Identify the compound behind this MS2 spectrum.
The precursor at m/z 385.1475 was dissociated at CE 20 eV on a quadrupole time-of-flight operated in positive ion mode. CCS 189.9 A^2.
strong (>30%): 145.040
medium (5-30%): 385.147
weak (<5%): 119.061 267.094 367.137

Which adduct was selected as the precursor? [M+H]+. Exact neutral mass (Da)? 384.1398. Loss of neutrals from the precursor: H2O (water) to 367.137. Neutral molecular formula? C20H18F2N4O2. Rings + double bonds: 13. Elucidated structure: O=C(NC1CCCN(Cc2ccc(F)cc2F)C1=O)c1cnn2ccccc12.
